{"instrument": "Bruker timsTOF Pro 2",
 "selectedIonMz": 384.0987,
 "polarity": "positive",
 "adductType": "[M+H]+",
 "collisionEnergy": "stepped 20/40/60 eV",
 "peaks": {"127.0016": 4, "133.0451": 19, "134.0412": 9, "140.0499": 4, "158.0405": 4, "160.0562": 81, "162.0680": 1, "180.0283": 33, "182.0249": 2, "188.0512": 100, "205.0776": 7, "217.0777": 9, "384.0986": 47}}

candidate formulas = C20H15F2N3OS (+2.7 ppm), C17H19FNO6P (-5.2 ppm), C11H15F2N5O8 (+6.7 ppm), C22H16ClF2NO (+6.7 ppm), C13H22Cl2F3NO4 (+9.5 ppm); 151 CHNOPSFCl formulas within 10 ppm
formula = C20H15F2N3OS
smiles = Cc1nc2cc(F)ccc2cc1C(=O)NCCc1nc2cc(F)ccc2s1
name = 7-fluoro-N-[2-(5-fluoro-1,3-benzothiazol-2-yl)ethyl]-2-methylquinoline-3-carboxamide
